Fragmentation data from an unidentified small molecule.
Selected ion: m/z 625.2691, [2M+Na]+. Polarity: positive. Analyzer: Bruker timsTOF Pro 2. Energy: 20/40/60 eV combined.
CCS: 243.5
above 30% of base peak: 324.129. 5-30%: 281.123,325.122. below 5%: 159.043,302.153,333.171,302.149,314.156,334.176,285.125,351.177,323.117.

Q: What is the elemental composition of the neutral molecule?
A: C14H18F3N3O
Q: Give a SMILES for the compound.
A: NC(=O)N1CCC(NCc2ccccc2C(F)(F)F)CC1
